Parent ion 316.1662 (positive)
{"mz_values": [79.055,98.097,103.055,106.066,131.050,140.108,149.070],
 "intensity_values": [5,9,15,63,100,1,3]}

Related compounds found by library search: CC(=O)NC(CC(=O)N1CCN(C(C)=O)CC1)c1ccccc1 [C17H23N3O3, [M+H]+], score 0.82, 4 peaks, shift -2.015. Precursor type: [M+H-NH3]+. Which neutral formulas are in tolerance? C10H24N10OS (-0.2 ppm), C17H24N4O3 (+1.9 ppm), C16H29ClN2O3 (-3.6 ppm), C14H28ClF3N2O (+3.8 ppm), C12H25ClN8O (+4.5 ppm); 25 CHNOPSFCl formulas within 10 ppm. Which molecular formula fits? C17H24N4O3. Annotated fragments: 131.050 C9H7O+; 106.066 C7H8N+; 103.055 C8H7+; 98.097 C6H12N+; 79.055 C6H7+. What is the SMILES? c1(C(CC(=O)N(CC(N)=O)C2CCCC2)NC(N)=O)ccccc1. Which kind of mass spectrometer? Bruker timsTOF Pro 2. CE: 40 eV. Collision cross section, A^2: 173.8.
